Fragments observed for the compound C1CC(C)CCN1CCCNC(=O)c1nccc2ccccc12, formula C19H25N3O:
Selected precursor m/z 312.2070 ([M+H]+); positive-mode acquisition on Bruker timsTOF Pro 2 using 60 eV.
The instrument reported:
dominant [30-100%] at m/z 128.0501 [C9H6N+].
intermediate [5-30%] at m/z 155.0613 [C10H7N2+].
minor [0-5%] at m/z 101.0391, 112.1123 [C7H14N+].
